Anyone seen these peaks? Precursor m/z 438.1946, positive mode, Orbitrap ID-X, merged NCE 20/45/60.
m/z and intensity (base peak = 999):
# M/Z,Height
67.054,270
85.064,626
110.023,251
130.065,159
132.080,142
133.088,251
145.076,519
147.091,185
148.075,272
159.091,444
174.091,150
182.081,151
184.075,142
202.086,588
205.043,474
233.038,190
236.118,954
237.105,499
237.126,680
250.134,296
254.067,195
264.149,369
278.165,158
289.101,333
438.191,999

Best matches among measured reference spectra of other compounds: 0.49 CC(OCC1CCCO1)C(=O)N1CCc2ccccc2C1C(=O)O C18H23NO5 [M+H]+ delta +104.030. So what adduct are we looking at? [M+H]+. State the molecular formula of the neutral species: C23H27N5O2S. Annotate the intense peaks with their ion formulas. 236.118 C15H14N3+, 159.091 C10H11N2+, 145.076 C9H9N2+. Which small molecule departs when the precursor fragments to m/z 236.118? C8H14N2O2S. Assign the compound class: Benzene and substituted derivatives / Sulfanilides. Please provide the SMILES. CCCn1c(CCc2cccc(NS(=O)(=O)c3cnn(CC)c3)c2)nc2ccccc21. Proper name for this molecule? 1-ETHYL-N-{3-[2-(1-PROPYL-1H-1,3-BENZODIAZOL-2-YL)ETHYL]PHENYL}-1H-PYRAZOLE-4-SULFONAMIDE.
